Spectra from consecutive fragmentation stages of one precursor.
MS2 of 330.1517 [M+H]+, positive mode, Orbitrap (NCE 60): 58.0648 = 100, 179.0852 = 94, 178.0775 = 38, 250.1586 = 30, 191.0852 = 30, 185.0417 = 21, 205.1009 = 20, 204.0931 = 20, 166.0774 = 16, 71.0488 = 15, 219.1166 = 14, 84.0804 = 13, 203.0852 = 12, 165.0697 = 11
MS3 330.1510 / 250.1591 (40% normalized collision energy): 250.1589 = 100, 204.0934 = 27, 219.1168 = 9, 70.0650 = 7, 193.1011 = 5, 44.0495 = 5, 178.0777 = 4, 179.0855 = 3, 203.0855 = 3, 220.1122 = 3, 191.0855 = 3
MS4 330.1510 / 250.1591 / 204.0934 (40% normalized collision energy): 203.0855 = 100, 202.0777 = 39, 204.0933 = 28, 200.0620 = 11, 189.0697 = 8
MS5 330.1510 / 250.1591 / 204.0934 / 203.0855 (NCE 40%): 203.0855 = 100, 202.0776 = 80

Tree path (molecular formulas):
C19H24NO2S+, minus CH4O2S gives C18H20N+, minus C2H8N gives C16H12+, minus H gives C16H11+
1. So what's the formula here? C19H23NO2S
2. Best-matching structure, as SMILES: CN(C)CCCC1c2ccccc2-c2ccccc2CS1(=O)=O
3. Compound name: 3-(6,6-dioxido-5,7-dihydrodibenzo[c,e]thiepin-5-yl)-N,N-dimethyl-1-propanamine
